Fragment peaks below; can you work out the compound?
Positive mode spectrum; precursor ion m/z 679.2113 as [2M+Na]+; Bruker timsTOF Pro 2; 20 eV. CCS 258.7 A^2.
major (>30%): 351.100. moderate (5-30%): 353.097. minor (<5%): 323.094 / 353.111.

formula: C15H16N6OS
rdbe: 11
groups: thioether, benzene ring
smiles: c1c(C)ccc(C)c1-n1nnnc1SCc1nnc(C2CC2)o1
